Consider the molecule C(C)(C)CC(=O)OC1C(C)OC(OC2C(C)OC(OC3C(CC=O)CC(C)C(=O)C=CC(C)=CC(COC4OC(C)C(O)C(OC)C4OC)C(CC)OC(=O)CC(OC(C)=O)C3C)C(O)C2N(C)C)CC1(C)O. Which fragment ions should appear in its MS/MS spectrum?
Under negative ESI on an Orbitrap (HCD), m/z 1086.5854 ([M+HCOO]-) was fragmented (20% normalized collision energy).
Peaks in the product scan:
dominant, 30-100% at m/z 129.092 [C7H13O2-],157.086 [C8H13O3-],201.113 [C10H17O4-],561.304.
